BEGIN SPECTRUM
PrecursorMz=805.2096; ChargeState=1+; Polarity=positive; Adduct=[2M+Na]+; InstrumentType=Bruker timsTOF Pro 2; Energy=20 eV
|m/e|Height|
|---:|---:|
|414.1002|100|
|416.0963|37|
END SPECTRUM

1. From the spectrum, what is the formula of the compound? C19H19ClFN3O3
